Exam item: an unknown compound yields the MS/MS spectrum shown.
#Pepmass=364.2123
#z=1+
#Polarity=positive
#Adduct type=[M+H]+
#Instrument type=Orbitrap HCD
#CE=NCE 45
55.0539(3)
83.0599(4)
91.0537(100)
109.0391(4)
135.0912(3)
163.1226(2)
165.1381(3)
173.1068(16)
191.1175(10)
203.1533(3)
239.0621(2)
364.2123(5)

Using [M+H]+, the arithmetic 364.2123 - 1.0073 gives 363.2050 Da for M.
Entry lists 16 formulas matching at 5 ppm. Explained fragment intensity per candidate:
C16H25F4N5 +1.1 ppm, 79%
C21H25N5O -2.4 ppm, 99%
C13H27ClFN9 -3.2 ppm, 83%
Formula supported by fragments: C21H25N5O, -2.4 ppm, RDBE 12.
Fragment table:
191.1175 C11H15N2O+, loss of C10H11N3
173.1068 C11H13N2+, loss of C10H13N3O
109.0391 C5H5N2O+, loss of C16H21N3
91.0537 C7H7+, loss of C14H19N5O; benzyl/tropylium
83.0599 C4H7N2+, loss of C17H19N3O
Candidate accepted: Cn1cc(C(=O)Nc2cnn(Cc3ccccc3)c2)c(C2CCCCC2)n1, C21H25N5O.
